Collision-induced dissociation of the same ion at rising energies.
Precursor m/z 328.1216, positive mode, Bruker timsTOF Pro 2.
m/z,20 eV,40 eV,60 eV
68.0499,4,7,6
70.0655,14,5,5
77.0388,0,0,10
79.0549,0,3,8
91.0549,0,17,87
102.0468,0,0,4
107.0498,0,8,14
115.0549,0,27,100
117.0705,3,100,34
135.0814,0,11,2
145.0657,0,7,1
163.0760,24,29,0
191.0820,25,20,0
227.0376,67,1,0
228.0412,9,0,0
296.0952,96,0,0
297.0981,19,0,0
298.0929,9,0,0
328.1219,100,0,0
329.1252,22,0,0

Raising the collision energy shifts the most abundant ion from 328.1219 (C15H22NO5S+) to 115.0549 (C9H7+).
PRECURSOR_TYPE: [M+H]+. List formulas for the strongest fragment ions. 296.0952 C14H18NO4S+, 227.0376 C10H11O4S+, 163.0760 C10H11O2+, 135.0814 C9H11O+, 117.0705 C9H9+, 115.0549 C9H7+, 70.0655 C4H8N+. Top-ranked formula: C15H21NO5S. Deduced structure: COC1CCN(S(=O)(=O)c2ccc(C(C)(C)C(=O)O)cc2)C1.
